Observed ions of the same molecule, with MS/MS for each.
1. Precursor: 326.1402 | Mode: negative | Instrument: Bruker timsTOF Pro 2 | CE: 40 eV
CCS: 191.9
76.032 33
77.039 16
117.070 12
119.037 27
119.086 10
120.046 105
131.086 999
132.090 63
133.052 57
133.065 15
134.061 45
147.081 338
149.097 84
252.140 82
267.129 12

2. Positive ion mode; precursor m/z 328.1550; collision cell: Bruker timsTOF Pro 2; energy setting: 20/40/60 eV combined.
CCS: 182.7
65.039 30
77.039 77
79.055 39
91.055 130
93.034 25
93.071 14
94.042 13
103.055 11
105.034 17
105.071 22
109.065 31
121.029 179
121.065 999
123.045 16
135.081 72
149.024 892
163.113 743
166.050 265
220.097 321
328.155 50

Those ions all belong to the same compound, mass 327.1475 from 326.1402 as [M-H]-; 327.1477 from 328.1550 as [M+H]+.
1. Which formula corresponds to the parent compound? C19H21NO4
2. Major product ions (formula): from the [M+H]+ precursor, 220.097 C12H14NO3+; 166.050 C8H8NO3+; 163.113 C11H15O+; 149.024 C8H5O3+; 121.029 C7H5O2+
3. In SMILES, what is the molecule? COc1ccc(C(C)(C)CNC(=O)c2ccc(C(=O)O)cc2)cc1
